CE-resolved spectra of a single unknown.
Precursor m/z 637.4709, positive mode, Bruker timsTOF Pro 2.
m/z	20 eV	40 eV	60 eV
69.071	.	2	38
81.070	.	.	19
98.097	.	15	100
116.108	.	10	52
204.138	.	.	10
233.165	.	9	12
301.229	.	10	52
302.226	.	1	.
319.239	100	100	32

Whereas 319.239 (C19H31N2O2+) is the most intense fragment under gentle conditions, 98.097 (C6H12N+) prevails under harsh ones.
1. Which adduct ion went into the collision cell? [2M+H]+
2. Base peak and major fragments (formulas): 319.239 C19H31N2O2+; 301.229 C19H29N2O+; 233.165 C14H21N2O+; 116.108 C6H14NO+; 98.097 C6H12N+; 81.070 C6H9+; 69.071 C5H9+
3. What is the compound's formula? C19H30N2O2
4. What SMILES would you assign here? CC(C)c1ccc(CCCNC(=O)N2CC(C(C)(C)O)C2)cc1
5. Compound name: 3-(2-hydroxypropan-2-yl)-N-{3-[4-(propan-2-yl)phenyl]propyl}azetidine-1-carboxamide
